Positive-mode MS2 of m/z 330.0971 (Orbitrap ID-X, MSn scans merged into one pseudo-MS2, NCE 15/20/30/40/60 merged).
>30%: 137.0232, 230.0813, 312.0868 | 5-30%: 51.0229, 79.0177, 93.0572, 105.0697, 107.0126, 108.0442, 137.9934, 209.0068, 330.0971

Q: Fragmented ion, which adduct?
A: [M+H]+
Q: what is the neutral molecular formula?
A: C17H15NO6
Q: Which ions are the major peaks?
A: 312.0868 C17H14NO5+, 230.0813 C13H12NO3+, 137.0232 C7H5O3+
Q: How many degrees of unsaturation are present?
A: 11
Q: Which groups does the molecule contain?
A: carboxylic acid, amide, benzene ring
Q: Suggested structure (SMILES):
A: O=C(O)CCC(=O)Nc1ccc(Oc2ccc3c(c2)OCO3)cc1
Q: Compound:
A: 4-[4-(1,3-benzodioxol-5-yloxy)anilino]-4-oxobutanoic acid
